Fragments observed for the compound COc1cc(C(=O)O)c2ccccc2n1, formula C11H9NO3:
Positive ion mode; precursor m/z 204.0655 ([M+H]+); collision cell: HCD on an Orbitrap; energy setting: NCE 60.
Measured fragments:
116.0492/100 "C8H6N+";
128.0492/77 "C9H6N+";
89.0382/50;
117.0570/40 "C8H7N+";
144.0443/31 "C9H6NO+";
119.0489/17;
161.0470/15 "C9H7NO2+";
95.0488/15;
130.0285/15;
146.0599/12 "C9H8NO+";
189.0421/12 "C10H7NO3+";
91.0539/11;
90.0461/9;
134.0599/7
